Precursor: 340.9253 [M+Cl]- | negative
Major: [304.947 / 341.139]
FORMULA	C13H8BrClN2
RDBE	10
INSTRUMENT	Orbitrap ID-X
COLLISION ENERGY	NCE 20%
